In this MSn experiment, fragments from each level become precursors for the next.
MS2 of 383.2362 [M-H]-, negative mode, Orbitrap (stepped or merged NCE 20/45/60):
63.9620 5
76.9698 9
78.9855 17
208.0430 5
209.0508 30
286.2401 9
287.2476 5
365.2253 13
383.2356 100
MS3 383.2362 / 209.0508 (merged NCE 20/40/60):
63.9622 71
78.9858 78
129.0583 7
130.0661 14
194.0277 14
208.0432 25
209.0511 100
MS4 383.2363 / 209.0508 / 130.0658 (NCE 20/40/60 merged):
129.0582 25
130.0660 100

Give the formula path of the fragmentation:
C20H35N2O3S-, minus C10H24NO gives C10H11NO2S-, minus CH3O2S gives C9H8N-
{"formula": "C20H36N2O3S", "class": "Phenylbutylamines", "smiles": "CCCCCCCN(CC)CCCC(O)c1ccc(NS(C)(=O)=O)cc1", "name": "Ibutilide"}
